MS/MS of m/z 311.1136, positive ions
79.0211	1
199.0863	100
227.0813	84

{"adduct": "[M+H]+", "neutral_mass": "310.1066", "formula": "C16H14N4O3", "precursor_ion": "C16H15N4O3+", "smiles": "CC(C(=O)Nc1ccon1)n1nc(-c2ccccc2)ccc1=O", "instrument": "Orbitrap ID-X", "collision_energy": "20% (normalized)"}
